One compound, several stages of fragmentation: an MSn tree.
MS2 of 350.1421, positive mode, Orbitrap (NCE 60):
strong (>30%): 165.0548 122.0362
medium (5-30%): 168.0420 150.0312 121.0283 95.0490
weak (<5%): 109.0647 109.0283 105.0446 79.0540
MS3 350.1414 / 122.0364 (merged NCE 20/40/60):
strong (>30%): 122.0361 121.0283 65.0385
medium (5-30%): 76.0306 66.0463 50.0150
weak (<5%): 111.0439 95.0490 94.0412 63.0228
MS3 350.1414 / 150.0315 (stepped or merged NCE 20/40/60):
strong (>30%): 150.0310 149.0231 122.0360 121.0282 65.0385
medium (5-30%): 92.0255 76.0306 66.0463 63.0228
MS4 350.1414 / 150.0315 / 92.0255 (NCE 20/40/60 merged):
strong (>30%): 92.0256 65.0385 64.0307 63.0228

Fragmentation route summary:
C18H24NO4S+, minus C11H18NO2S gives C7H6O2+
C18H24NO4S+, minus C10H18NOS gives C8H6O3+, minus C2H2O2 gives C6H4O+
{"adduct": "[M+H]+", "formula": "C18H23NO4S", "smiles": "COc1cccc(C(=O)NCCC(CCO)c2cccs2)c1OC"}
